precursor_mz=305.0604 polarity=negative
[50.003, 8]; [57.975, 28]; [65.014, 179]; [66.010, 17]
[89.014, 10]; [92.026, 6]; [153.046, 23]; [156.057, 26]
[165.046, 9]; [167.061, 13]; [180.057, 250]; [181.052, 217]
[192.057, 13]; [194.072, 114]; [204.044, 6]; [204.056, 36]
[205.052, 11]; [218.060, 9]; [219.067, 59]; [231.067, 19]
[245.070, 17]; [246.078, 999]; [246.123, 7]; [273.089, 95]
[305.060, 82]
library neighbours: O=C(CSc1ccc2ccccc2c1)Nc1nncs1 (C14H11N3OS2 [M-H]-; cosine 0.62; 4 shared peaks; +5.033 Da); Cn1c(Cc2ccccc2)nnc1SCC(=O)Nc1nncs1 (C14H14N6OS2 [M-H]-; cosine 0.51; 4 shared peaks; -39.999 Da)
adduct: [M-H]-
neutral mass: 306.0688
formula: C15H10N6S
fragments: 204.056 C13H6N3-; 194.072 C12H8N3-
groups: nitrile, benzene ring, pyridine, imidazole
smiles: Cc1cc(Sc2ncn[nH]2)n2c(nc3ccccc32)c1C#N
instrument: Orbitrap ID-X, MSn scans merged into one pseudo-MS2
collision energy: NCE 20/30/40/60 merged
